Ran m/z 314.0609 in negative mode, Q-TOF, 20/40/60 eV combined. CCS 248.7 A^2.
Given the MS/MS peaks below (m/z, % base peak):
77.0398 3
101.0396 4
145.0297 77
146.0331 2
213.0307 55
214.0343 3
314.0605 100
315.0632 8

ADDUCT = [M-H]-
FORMULA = C15H13N3O3S
SMILES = CC(C)c1nnc(NC(=O)c2cc(=O)c3ccccc3o2)s1
NAME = 4-oxo-N-[5-(propan-2-yl)-1,3,4-thiadiazol-2-yl]-4H-chromene-2-carboxamide
